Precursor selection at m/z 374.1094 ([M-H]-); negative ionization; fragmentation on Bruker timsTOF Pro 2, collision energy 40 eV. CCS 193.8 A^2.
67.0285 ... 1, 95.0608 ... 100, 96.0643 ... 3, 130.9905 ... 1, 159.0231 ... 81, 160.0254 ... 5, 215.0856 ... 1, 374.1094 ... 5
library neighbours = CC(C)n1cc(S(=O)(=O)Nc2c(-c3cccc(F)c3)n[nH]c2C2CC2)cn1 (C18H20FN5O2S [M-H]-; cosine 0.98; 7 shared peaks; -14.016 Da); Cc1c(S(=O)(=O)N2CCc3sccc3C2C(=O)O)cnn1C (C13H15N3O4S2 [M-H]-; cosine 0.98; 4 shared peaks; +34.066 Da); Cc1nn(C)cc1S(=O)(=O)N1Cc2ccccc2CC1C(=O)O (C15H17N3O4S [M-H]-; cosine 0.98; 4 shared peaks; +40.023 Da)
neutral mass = 375.1165
candidate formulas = C11H26ClN5O3S2 (+0.3 ppm), C17H18FN5O2S (+0.4 ppm), C14H16F3N5O4 (+3.3 ppm), C19H21NO5S (+7.0 ppm), C17H23F2NO2S2 (+7.6 ppm); 108 CHNOPSFCl formulas within 10 ppm
formula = C17H18FN5O2S
fragments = 159.0231 C5H7N2O2S-, 95.0608 C5H7N2-
rdbe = 11
groups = sulfonamide, benzene ring, pyrazole, aryl fluoride
smiles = CCn1cc(S(=O)(=O)Nc2c(-c3cccc(F)c3)n[nH]c2C2CC2)cn1
